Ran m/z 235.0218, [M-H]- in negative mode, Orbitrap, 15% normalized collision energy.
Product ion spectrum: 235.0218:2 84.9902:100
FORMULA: C9H7F3O4
FRAGMENTS: 84.9902 CF3O-
SMILES: c1(OC)ccc(OC(F)(F)F)c(C(=O)O)c1
NAME: 5-methoxy-2-(trifluoromethoxy)benzoic acid
